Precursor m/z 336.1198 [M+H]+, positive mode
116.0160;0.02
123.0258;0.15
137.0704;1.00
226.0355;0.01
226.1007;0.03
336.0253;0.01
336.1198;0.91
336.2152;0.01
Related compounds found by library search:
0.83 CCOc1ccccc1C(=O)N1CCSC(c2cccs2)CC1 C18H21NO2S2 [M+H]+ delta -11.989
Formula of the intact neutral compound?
C16H21N3OS2
Q: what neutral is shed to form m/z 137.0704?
C9H13NS2
Structure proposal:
Cc1nn(C)c(C)c1C(=O)N1CCSC(c2cccs2)CC1
Instrument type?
Orbitrap ID-X
Energy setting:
NCE 20
